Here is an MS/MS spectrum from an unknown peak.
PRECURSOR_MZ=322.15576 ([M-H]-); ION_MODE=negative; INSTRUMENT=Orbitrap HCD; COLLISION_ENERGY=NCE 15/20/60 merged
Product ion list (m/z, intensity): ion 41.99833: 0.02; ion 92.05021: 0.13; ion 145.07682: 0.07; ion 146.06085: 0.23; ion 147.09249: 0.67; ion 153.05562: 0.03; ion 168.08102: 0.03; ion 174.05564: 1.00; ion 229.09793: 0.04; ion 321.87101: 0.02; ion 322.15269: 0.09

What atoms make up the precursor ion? C19H20N3O2-. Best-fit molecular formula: C19H21N3O2. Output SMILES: CC(=NNC(=O)CCC(=O)Nc1ccccc1)c1ccc(C)cc1. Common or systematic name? 4-{2-[1-(4-methylphenyl)ethylidene]hydrazino}-4-oxo-N-phenylbutanamide.
